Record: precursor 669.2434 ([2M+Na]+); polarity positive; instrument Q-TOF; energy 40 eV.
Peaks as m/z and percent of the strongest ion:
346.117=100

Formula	C18H17N3O3
Fragments	346.117 C18H17N3NaO3+
